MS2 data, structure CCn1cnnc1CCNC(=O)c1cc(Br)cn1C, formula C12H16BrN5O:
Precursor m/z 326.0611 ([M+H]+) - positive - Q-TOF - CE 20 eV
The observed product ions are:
- 124.087,21.9 C6H10N3+
- 167.093,100.0 C7H11N4O+
- 185.956,7.2 C6H5BrNO+
- 308.050,2.3 C12H15BrN5+
- 326.061,21.0 C12H17BrN5O+
Ion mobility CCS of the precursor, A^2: 169.6
